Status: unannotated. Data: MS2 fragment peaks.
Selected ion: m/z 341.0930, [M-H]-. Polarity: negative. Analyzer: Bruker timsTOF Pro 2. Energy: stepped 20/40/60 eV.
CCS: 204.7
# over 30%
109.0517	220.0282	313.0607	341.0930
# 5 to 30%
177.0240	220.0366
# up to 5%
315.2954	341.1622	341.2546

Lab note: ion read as [M-H]-, so M = 341.0930 + 1.0073 = 342.1003 Da.
90 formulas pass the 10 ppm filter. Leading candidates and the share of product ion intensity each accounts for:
C9H14F4N8S +1.3 ppm, 98%
C13H18N4O5S +1.4 ppm, 98%
C16H15ClN6O +2.0 ppm, 98%
C14H14N8OS -2.5 ppm, 98%
C15H15N6O2P +2.5 ppm, 98%
The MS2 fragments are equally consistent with C16H15ClN6O and with C9H14F4N8S; C16H15ClN6O is the formula (+2.0 ppm, RDBE 12).
Product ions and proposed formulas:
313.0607 C14H10ClN6O-, loss of ethylene (C2H4)
220.0282 C10H7ClN3O-, loss of C6H7N3
177.0240 C9H6ClN2-, loss of C7H8N4O
109.0517 C4H5N4-, loss of C12H9ClN2O
Hence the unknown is O=C(NC1(c2nnc[nH]2)CCC1)c1cc(-c2ccccc2Cl)[nH]n1, corresponding to C16H15ClN6O.
